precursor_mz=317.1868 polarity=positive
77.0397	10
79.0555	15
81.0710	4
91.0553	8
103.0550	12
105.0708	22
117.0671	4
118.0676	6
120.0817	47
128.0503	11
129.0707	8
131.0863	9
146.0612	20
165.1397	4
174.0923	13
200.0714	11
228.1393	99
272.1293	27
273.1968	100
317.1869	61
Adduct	[M+H]+
Formula	C18H24N2O3
Precursor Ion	C18H25N2O3+
Fragments	273.1968 C17H25N2O+, 272.1293 C16H18NO3+, 228.1393 C15H18NO+, 120.0817 C8H10N+, 105.0708 C8H9+
Neutral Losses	CO2 (carbon dioxide) to 273.1968, C2H7N (dimethylamine or ethylamine) to 272.1293
Groups	carboxylic acid; amide; tertiary amine; benzene ring
Smiles	c1cc(NC(=O)C2(C(=O)O)CC=CCC2)ccc1CCN(C)C
Instrument	Bruker timsTOF Pro 2
Collision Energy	20/40/60 eV combined
Ccs	185.0
